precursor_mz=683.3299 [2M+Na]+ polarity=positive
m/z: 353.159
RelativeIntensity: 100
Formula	C17H22N4O3
Fragments	353.159 C17H22N4NaO3+
Instrument	Bruker timsTOF Pro 2
Collision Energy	20 eV
Ccs	269.1
